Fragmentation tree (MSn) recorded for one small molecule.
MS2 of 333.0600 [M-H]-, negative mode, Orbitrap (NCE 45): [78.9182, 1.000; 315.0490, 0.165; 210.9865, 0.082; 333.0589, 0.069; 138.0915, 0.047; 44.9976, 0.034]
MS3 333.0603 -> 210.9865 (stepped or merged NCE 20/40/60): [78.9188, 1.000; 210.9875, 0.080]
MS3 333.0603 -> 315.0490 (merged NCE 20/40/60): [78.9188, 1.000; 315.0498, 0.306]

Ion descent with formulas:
C16H18BrN2O- -(C8H10O)-> C8H8BrN2-
C16H18BrN2O- -(H2O)-> C16H16BrN2-
So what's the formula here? C16H19BrN2O. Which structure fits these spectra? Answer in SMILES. CC(=NNC(=O)C1C2CCCCC21)c1ccc(Br)cc1.
